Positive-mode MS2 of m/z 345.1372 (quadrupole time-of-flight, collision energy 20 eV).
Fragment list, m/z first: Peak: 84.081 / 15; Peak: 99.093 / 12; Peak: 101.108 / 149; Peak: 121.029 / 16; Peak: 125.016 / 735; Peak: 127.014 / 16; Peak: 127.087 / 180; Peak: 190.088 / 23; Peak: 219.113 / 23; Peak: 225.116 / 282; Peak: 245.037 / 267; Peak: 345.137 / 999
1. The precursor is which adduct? [M+H]+
2. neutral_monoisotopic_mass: 344.1292
3. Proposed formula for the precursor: C19H22ClN2O2+
4. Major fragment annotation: 245.037 C14H10ClO2+, 127.087 C6H11N2O+, 125.016 C7H6Cl+, 101.108 C5H13N2+
5. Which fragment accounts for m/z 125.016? C7H6Cl+
6. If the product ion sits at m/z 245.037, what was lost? C5H12N2
7. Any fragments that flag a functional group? 125.016 = chlorobenzyl
8. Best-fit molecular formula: C19H21ClN2O2
9. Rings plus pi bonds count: 10
10. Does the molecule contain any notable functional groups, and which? amide, primary amine, benzene ring, pyrrolidine, aryl chloride
11. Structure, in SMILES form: NCC1CCN(C(=O)c2ccccc2OCc2ccccc2Cl)C1
12. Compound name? 1-(1-{2-[(2-chlorophenyl)methoxy]benzoyl}pyrrolidin-3-yl)methanamine
